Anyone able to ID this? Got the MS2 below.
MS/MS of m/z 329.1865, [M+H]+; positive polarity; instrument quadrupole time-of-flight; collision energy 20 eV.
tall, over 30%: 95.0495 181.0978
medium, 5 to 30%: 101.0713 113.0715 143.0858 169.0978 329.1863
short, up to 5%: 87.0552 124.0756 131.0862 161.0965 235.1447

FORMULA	C19H24N2O3
SMILES	CC(c1ccco1)N(C)C(=O)NCC1CCOC1c1ccccc1
